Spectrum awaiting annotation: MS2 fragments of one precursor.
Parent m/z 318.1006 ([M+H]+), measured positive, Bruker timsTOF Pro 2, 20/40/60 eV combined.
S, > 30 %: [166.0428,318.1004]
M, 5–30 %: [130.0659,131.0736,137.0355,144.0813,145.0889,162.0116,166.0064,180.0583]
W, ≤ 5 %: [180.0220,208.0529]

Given [M+H]+, one obtains M = 318.1006 - 1.0073 = 317.0933 Da.
Accurate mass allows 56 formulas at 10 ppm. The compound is C16H16ClN3O2 (+0.7 ppm, 10 rings plus double bonds).
Which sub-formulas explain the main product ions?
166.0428 C9H9ClN+, loss of C7H8N2O2
166.0064 C8H5ClNO+, loss of C8H12N2O
145.0889 C10H11N+, loss of C6H6ClN2O2
131.0736 C9H9N+, loss of C7H8ClN2O2
130.0659 C9H8N+, loss of C7H9ClN2O2
The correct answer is 6-(4-chloro-3,3-dimethyl-2,3-dihydro-1H-indole-1-carbonyl)-2-methyl-2,3-dihydropyridazin-3-one, C16H16ClN3O2, SMILES Cn1nc(C(=O)N2CC(C)(C)c3c(Cl)cccc32)ccc1=O.
